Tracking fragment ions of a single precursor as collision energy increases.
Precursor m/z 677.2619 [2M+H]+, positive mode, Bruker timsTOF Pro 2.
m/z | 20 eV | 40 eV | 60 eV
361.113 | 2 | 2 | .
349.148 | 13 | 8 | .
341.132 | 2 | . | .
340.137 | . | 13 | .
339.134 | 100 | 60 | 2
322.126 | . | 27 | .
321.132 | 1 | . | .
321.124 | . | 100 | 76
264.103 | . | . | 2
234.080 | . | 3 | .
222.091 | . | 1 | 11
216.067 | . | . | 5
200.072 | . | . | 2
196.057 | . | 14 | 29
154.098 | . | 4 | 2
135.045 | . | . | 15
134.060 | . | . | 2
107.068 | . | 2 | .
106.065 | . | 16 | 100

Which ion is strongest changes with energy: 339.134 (C19H19N2O4+) at the low end, 106.065 (C7H8N+) at the high end.
{"fragments": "339.134 C19H19N2O4+; 321.124 C19H17N2O3+; 135.045 C8H7O2+; 106.065 C7H8N+", "formula": "C19H18N2O4", "smiles": "O=C(O)c1ccc(CNC(=O)C2CC(=O)N(c3ccccc3)C2)cc1", "name": "4-{[(5-oxo-1-phenylpyrrolidin-3-yl)formamido]methyl}benzoic acid"}
